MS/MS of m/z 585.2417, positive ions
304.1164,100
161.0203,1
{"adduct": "[2M+Na]+", "formula": "C14H19NO5", "smiles": "Cc1oc(CNC(=O)CCC2CCCO2)cc1C(=O)O", "instrument": "Bruker timsTOF Pro 2", "collision_energy": "40 eV", "ccs": "223.0"}
